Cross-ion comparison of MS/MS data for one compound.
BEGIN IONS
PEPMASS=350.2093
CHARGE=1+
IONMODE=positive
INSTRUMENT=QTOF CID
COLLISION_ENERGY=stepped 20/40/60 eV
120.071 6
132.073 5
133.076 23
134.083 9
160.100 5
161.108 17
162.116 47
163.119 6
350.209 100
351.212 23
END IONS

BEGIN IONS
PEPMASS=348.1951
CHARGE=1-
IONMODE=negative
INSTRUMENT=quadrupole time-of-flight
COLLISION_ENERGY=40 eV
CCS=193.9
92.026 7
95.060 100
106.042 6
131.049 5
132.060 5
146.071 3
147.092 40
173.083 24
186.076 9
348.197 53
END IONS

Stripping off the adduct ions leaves 349.2020 from 350.2093 as [M+H]+; 349.2024 from 348.1951 as [M-H]-.
1. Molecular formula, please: C19H23N7
2. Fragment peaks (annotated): from the [M-H]- precursor, 173.083 C9H9N4-; 147.092 C9H11N2-; 106.042 C5H4N3-; 95.060 C5H7N2-; 92.026 C4H2N3-
3. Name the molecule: 6-(3,5-dimethyl-1H-pyrazol-1-yl)-N-{[2-(pyrrolidin-1-yl)pyridin-4-yl]methyl}pyrazin-2-amine
4. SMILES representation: Cc1cc(C)n(-c2cncc(NCc3ccnc(N4CCCC4)c3)n2)n1
